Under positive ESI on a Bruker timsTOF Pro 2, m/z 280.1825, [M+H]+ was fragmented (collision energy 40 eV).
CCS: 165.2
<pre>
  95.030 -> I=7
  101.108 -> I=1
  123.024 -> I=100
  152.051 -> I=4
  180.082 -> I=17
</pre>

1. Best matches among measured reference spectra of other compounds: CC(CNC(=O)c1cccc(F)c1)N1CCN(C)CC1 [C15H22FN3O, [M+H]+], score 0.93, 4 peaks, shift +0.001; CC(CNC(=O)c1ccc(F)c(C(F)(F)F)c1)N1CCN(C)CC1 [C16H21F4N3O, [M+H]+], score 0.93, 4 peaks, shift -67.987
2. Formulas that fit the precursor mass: C17H26ClN (-0.6 ppm), C15H22FN3O (+1.9 ppm), C18H21N3 (+6.0 ppm), C15H25N3S (-6.1 ppm), C10H25N5O2S (+8.3 ppm); 9 CHNOPSFCl formulas within 10 ppm
3. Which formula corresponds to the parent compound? C15H22FN3O
4. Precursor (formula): C15H23FN3O+
5. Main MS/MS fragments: 180.082 C10H11FNO+, 152.051 C8H7FNO+, 123.024 C7H4FO+, 95.030 C6H4F+
6. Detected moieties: amide, tertiary amine, benzene ring, piperazine, aryl fluoride
7. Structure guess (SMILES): CN1CCN(CCCNC(=O)c2cccc(F)c2)CC1
